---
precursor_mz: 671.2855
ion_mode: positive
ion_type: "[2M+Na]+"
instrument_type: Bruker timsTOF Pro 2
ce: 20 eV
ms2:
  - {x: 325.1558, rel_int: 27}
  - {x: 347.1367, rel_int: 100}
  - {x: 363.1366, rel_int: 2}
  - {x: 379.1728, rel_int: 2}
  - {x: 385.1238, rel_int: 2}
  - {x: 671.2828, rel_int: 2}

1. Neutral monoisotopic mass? 324.1474
2. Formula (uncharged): C19H20N2O3
3. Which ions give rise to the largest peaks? 347.1367 C19H20N2NaO3+
